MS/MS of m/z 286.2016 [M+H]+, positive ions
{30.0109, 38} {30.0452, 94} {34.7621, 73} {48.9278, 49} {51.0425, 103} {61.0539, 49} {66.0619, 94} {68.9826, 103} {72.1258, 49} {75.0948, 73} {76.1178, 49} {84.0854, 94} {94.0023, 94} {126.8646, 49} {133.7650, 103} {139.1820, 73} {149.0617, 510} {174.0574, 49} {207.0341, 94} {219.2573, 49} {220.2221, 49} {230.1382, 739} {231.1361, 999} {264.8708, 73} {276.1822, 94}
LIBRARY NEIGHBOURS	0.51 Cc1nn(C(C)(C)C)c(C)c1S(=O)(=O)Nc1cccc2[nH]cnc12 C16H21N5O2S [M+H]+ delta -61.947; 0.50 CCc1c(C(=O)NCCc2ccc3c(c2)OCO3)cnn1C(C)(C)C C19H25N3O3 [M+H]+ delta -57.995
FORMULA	C15H27NO4
PRECURSOR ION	C15H28NO4+
FRAGMENTS	149.0617 C9H9O2+, 61.0539 C2H7NO+, 30.0452 C2H6+, 30.0109 CH2O+
SMILES	CC(C)(C)OC(=O)CN1CC(C)(C)OC2(CCOC2)C1
INSTRUMENT	Bruker timsTOF Pro 2
COLLISION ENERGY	20 eV
CCS	250.2
